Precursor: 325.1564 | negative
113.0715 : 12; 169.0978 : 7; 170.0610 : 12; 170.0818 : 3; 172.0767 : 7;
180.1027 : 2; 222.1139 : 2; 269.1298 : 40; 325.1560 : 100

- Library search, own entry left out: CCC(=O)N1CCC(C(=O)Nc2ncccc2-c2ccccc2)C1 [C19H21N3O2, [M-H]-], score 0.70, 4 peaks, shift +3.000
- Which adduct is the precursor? [M-H]-
- If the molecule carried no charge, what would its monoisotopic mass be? 326.1630
- Which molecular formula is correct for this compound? C19H22N2O3
- Label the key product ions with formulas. 269.1298 C16H17N2O2-, 170.0610 C11H8NO-, 113.0715 C5H9N2O-
- Calc. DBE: 10
- Candidate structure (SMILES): CCC(=O)N1CCC(C(=O)NC(c2ccccc2)c2ccco2)C1
- Which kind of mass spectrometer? Bruker timsTOF Pro 2
- Collision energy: 20/40/60 eV combined
- CCS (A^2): 185.1
